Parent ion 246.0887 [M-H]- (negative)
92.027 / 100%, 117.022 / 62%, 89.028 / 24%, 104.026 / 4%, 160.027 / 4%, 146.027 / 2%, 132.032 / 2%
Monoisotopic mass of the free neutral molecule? 247.0957. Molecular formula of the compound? C12H13N3O3. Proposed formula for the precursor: C12H12N3O3-. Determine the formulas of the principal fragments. 117.022 C7H3NO-; 92.027 C4H2N3-; 89.028 C6H3N-. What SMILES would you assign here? CCc1nonc1NC(=O)c1ccc(OC)cc1. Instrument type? Bruker timsTOF Pro 2. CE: 60 eV. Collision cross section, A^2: 157.5.
